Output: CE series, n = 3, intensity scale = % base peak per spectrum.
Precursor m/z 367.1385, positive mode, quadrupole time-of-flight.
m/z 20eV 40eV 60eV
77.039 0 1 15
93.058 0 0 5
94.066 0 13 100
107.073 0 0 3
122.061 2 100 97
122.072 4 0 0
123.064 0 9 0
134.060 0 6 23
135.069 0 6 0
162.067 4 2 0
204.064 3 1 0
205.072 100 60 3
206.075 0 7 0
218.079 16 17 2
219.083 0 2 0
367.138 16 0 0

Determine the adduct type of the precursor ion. [M+H]+. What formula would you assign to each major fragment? 218.079 C10H11F3NO+, 134.060 C8H8NO+, 94.066 C6H8N+, 77.039 C6H5+. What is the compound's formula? C17H17F3N4O2. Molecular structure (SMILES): N(Cc1cc(-c2cnn(C)c2)no1)c1ccc(C)cc1OCC(F)(F)F.
